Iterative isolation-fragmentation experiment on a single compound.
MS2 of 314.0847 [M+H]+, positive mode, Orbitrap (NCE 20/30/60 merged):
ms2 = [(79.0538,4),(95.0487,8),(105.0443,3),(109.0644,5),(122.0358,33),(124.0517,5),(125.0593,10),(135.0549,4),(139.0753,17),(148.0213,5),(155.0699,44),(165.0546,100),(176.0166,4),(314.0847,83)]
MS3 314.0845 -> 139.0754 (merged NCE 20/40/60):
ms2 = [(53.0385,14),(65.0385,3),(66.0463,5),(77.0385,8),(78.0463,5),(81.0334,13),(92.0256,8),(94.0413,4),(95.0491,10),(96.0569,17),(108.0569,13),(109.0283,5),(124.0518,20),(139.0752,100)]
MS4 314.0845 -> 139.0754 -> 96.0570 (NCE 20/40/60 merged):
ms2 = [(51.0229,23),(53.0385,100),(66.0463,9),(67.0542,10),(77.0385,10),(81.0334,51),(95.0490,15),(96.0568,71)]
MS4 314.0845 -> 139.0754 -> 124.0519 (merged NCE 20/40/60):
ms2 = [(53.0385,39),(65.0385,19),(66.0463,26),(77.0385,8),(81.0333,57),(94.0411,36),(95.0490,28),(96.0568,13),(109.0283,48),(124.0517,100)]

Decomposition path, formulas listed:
C17H16NO3S+ -(C9H5NOS)-> C8H11O2+ -(C2H3O)-> C6H8O+
C17H16NO3S+ -(C9H5NOS)-> C8H11O2+ -(CH3)-> C7H8O2+
Molecular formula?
C17H15NO3S
Structure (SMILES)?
COc1cc(OC)cc(C(=O)Nc2ccc3sccc3c2)c1
